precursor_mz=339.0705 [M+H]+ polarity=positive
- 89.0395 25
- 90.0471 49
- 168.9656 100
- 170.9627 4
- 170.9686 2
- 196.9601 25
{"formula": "C15H19BrN2O2", "fragments": "196.9601 C8H6BrO+; 168.9656 C7H6Br+; 90.0471 C7H6+; 89.0395 C7H5+", "name": "1-[4-(3-bromo-5-methylbenzoyl)piperazin-1-yl]propan-1-one", "smiles": "N1(C(=O)c2cc(C)cc(Br)c2)CCN(C(=O)CC)CC1", "instrument": "Bruker timsTOF Pro 2", "collision_energy": "60 eV", "ccs": "177.0"}
